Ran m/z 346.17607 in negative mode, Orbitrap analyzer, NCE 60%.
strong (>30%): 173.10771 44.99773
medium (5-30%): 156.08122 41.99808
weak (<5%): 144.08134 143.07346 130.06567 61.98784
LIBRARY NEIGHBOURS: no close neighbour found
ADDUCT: [M+HCOO]-
CANDIDATE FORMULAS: C10H20FN9O (+1.3 ppm), C17H23N3O2 (-3.9 ppm), C8H25FN7O2P (-4.2 ppm); 8 CHNOPSFCl formulas within 5 ppm
FORMULA: C17H23N3O2
SMILES: Cc1cccc2[nH]cc(CCNC(=O)NC3CCOCC3)c12
